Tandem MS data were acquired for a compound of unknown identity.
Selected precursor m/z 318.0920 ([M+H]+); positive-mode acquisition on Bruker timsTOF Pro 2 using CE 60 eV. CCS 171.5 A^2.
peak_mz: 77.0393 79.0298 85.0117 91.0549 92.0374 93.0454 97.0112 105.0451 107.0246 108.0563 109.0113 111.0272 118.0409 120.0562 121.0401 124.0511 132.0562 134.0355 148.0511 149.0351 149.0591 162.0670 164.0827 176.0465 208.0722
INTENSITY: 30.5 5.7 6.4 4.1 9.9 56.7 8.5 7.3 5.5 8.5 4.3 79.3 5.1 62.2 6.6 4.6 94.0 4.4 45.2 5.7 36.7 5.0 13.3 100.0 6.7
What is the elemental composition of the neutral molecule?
C15H15N3O3S
What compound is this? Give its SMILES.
c1nn(C)c2ncc(C(=O)OCCc3cccs3)c(OC)c12
